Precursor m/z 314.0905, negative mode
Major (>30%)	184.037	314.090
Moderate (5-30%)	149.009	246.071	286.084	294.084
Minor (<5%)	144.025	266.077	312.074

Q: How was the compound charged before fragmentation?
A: [M-H]-
Q: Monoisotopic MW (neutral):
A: 315.0983
Q: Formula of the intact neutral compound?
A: C17H12F3N3
Q: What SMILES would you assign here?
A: FC(F)(F)c1cccc(Nc2ccc(-c3ccccc3)nn2)c1
Q: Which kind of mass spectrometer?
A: Orbitrap ID-X
Q: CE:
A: NCE 45
